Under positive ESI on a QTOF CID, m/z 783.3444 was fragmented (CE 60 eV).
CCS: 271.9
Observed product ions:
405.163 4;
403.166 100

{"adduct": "[2M+Na]+", "neutral_mass": "380.1770", "precursor_ion": "C38H56N4NaO8S2+", "fragments": "403.166 C19H28N2NaO4S+", "formula": "C19H28N2O4S", "rdbe": "7", "groups": "amide; sulfonamide; benzene ring; piperazine", "smiles": "CC1(C)Cc2cccc(S(=O)(=O)N3CCN(C(=O)C(C)(C)C)CC3)c2O1"}
